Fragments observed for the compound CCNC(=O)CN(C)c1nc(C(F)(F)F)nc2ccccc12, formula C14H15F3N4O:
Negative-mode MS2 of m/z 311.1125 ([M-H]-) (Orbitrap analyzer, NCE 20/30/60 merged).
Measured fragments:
# Product m/z	abundance
240.0747	100
225.0513	37
311.1119	26
68.9952	10
220.0684	8
183.0114	7
127.0296	5
215.0431	4
193.0575	3
161.0324	2
